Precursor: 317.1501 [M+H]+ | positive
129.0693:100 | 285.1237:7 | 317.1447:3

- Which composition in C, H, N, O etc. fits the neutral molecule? C17H20N2O4
- Identify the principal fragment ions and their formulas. 285.1237 C16H17N2O3+, 129.0693 C10H9+
- Groups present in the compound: amide, imide, methoxy, benzene ring
- Putative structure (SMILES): c12ccccc1CC(CNC(=O)CN1C(=O)CCC1=O)(OC)C2
- Which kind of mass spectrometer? Orbitrap ID-X
- Collision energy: NCE 15
